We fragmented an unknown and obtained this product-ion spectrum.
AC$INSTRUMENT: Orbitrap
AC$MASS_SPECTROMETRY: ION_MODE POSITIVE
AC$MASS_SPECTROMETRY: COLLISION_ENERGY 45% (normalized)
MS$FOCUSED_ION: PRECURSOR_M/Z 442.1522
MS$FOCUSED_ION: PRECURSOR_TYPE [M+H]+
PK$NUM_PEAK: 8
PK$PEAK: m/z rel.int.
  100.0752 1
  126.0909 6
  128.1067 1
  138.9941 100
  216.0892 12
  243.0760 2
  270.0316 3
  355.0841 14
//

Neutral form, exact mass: 441.1455. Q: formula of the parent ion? C23H25ClN3O4+. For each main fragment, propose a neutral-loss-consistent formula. 355.0841 C19H16ClN2O3+; 126.0909 C7H12NO+. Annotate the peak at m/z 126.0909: C7H12NO+. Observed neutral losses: C4H9NO (morpholine) to 355.0841. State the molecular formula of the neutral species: C23H24ClN3O4. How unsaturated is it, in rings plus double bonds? 13. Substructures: lactam; ketone; tertiary amine; benzene ring; pyridine; morpholine; aryl chloride. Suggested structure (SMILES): O=C1C(=O)N(CCCN2CCOCC2)C(c2cccnc2)C1=C(O)c1ccc(Cl)cc1.
